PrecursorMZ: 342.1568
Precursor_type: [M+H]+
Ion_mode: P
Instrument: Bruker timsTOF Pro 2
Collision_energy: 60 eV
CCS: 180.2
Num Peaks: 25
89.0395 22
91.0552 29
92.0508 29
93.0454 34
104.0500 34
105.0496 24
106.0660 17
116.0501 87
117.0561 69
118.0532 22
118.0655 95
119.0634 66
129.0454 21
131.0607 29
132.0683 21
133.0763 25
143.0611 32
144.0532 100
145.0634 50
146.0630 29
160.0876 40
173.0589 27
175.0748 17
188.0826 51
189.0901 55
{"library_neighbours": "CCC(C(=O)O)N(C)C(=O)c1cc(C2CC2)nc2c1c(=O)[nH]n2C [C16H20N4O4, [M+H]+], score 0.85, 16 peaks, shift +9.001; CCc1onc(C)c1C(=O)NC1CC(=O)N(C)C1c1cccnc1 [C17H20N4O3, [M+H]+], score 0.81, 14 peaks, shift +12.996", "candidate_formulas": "C9H21ClFN9O2 (+1.3 ppm), C17H19N5O3 (+2.2 ppm), C10H24N5O6P (+9.1 ppm); 43 CHNOPSFCl formulas within 10 ppm", "formula": "C17H19N5O3", "fragments": "188.0826 C10H10N3O+, 160.0876 C9H10N3+, 93.0454 C5H5N2+", "smiles": "Cc1cc(CN(C)C(=O)c2cc(C3CC3)nc3c2c(=O)[nH]n3C)no1"}
